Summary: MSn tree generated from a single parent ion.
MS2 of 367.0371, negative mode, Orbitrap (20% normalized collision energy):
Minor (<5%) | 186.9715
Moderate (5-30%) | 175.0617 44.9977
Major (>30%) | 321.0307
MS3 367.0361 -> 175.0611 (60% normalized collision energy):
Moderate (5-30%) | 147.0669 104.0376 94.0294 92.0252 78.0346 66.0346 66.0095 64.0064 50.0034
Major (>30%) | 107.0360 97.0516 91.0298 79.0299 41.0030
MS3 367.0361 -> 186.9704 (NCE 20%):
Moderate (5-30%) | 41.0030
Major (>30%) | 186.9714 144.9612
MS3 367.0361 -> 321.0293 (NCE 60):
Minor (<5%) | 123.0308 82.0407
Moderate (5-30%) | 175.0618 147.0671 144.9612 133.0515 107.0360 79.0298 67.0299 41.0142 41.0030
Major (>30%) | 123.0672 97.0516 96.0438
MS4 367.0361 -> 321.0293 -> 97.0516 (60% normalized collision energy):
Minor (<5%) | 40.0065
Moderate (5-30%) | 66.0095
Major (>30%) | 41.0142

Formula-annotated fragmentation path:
C15H13Cl2N4O3- -(CH2O2)-> C14H11Cl2N4O- -(C11H6Cl2O)-> C3H5N4-
Q: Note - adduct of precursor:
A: [M+HCOO]-
Q: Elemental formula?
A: C14H12Cl2N4O
Q: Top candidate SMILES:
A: o1c(CNc2n[nH]c(C)n2)ccc1-c1cc(Cl)cc(Cl)c1
